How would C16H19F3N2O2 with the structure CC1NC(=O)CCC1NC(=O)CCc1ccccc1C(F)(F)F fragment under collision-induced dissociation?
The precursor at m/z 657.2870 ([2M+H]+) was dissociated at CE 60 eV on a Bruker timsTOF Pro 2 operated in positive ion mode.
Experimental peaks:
INTENSE (> 30 %): m/z 112.076 [C6H10NO+] / 129.103 [C6H13N2O+]
MODERATE (5–30 %): m/z 111.092 [C6H11N2+] / 153.052 / 113.060
FAINT (≤ 5 %): m/z 158.061 / 84.081 [C5H10N+]
